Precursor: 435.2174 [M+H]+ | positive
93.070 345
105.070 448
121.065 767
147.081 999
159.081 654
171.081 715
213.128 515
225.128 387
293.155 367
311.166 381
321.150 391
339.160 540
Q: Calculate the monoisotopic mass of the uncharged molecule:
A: 434.2105
Q: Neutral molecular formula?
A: C24H31FO6
Q: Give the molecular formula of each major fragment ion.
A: 171.081 C12H11O+, 147.081 C10H11O+, 121.065 C8H9O+
Q: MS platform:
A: Orbitrap ID-X
Q: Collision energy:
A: merged NCE 15/20/60
